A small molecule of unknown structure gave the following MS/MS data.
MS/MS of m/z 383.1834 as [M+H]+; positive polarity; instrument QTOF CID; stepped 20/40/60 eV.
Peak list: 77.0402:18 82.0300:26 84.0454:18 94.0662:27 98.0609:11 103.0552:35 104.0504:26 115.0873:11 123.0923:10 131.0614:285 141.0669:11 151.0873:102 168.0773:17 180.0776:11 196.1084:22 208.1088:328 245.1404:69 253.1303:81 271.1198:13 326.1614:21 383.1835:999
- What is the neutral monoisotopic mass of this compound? 382.1753
- Can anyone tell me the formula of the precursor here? C19H23N6O3+
- Molecular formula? C19H22N6O3
- Unsaturation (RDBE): 12
- Top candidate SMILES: Cn1c(N2CCC(NC(=O)Cn3ncc4ccccc43)C2)cc(=O)n(C)c1=O
